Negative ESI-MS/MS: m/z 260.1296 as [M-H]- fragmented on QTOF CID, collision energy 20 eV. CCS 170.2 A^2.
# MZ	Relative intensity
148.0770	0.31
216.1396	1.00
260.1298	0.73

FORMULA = C15H19NO3
FRAGMENTS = 216.1396 C14H18NO-; 148.0770 C9H10NO-
SMILES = c1cc(C)c(C)cc1C(=O)N1CCC(C)(C(=O)O)C1
